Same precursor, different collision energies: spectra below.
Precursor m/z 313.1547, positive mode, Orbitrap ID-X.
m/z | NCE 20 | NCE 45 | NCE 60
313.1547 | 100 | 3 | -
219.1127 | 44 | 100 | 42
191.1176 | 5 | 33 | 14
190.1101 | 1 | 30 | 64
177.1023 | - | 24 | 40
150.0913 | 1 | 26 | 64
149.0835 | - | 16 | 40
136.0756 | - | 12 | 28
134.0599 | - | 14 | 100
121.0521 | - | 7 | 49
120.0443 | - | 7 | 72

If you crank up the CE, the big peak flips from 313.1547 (C18H21N2O3+) to 134.0599 (C8H8NO+).
{"adduct": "[M+H]+", "fragments": "219.1127 C12H15N2O2+; 191.1176 C11H15N2O+; 190.1101 C11H14N2O+; 177.1023 C10H13N2O+; 150.0913 C9H12NO+; 149.0835 C9H11NO+; 136.0756 C8H10NO+; 134.0599 C8H8NO+", "formula": "C18H20N2O3", "smiles": "COc1ccccc1N1CCN(C(=O)Oc2ccccc2)CC1"}
